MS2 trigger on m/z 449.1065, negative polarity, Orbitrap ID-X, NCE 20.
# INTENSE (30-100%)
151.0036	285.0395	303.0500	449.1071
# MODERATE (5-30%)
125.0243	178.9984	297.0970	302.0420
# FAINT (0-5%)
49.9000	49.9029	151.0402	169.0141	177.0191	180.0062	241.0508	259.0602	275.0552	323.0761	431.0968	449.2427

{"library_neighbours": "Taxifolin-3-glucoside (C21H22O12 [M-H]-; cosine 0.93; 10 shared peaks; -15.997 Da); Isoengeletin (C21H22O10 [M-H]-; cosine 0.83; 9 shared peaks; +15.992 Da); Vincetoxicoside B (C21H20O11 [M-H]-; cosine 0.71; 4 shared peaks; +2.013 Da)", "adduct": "[M-H]-", "formula": "C21H22O11", "fragments": "303.0500 C15H11O7-, 285.0395 C15H9O6-, 151.0036 C7H3O4-", "class": "Flavonoid glycosides", "np_class": "Shikimates and Phenylpropanoids > Flavonoids > Dihydroflavonols", "smiles": "CC1OC(OC2C(=O)c3c(O)cc(O)cc3OC2c2ccc(O)c(O)c2)C(O)C(O)C1O", "name": "Astilbin"}
